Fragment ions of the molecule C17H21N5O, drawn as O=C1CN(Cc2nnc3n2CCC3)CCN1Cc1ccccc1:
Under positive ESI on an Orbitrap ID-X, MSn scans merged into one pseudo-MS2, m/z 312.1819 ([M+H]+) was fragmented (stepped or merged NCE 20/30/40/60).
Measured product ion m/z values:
91.0541 (100), 203.1177 (59), 175.1230 (47), 312.1817 (43), 105.0697 (33), 132.0806 (25), 65.0385 (16), 72.0806 (13), 103.0541 (11), 79.0541 (9), 165.1134 (6), 284.1869 (5)
